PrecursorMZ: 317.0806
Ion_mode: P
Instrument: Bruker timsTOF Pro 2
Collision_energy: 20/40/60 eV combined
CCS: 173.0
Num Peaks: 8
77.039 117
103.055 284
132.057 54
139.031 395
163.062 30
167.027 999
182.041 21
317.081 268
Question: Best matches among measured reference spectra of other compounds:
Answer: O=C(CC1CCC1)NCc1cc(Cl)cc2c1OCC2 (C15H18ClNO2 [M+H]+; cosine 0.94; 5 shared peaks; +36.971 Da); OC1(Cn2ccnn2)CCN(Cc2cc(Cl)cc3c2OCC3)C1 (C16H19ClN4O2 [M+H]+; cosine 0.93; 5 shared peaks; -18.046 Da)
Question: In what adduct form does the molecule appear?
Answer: [M+H]+
Question: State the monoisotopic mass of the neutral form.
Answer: 316.0727
Question: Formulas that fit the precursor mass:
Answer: C15H13ClN4O2 (+2.0 ppm), C10H19ClFN2O4P (-6.9 ppm), C11H19F2O4PS (+7.4 ppm); 76 CHNOPSFCl formulas within 10 ppm
Question: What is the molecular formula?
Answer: C15H13ClN4O2
Question: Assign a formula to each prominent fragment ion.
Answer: 167.027 C9H8ClO+; 163.062 C7H7N4O+; 139.031 C8H8Cl+; 103.055 C8H7+; 77.039 C6H5+
Question: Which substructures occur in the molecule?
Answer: benzene ring, pyrimidine, aryl chloride
Question: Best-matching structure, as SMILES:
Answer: Cc1noc2ncnc(NCc3cc(Cl)cc4c3OCC4)c12
